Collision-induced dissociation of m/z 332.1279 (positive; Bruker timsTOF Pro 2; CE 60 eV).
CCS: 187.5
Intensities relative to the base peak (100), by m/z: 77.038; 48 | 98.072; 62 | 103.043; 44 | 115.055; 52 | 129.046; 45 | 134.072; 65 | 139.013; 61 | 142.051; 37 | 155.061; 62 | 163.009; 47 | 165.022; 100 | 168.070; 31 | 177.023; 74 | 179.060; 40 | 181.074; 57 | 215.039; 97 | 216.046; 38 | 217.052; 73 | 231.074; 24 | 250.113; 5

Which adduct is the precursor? [M+H]+
Theoretical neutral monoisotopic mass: 331.1200
What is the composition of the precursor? C16H19ClN5O+
Annotate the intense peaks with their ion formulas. 217.052 C12H10ClN2+, 215.039 C12H8ClN2+, 177.023 C9H6ClN2+, 165.022 C8H6ClN2+, 134.072 C7H8N3+
Looking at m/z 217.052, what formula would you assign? C12H10ClN2+
Single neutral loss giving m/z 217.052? C4H9N3O
What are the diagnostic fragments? 77.038 = phenyl
MolecularFormula: C16H18ClN5O
Total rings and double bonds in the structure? 10
Moieties: alcohol, aniline nitrogen, nitrile, benzene ring, piperidine, aryl chloride
Top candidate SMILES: c1(N2CCCC(O)(Cc3nncn3C)C2)ccc(C#N)c(Cl)c1
What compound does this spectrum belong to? 2-chloro-4-{3-hydroxy-3-[(4-methyl-4H-1,2,4-triazol-3-yl)methyl]piperidin-1-yl}benzonitrile
